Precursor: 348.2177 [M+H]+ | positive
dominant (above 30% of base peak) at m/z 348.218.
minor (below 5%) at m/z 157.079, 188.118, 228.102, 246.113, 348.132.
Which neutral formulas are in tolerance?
C21H25N5 (-1.6 ppm), C10H27F2N7O4 (+3.4 ppm), C18H34FNS2 (-3.6 ppm), C18H26FN5O (-4.9 ppm); 10 CHNOPSFCl formulas within 5 ppm
What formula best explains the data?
C21H25N5
Fragment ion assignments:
188.118 C11H14N3+
Any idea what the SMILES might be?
Cc1nc2c(c(N3CC(n4c(C(C)C)nc5ccccc54)C3)n1)CCC2
Instrument:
Orbitrap ID-X
Which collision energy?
NCE 20
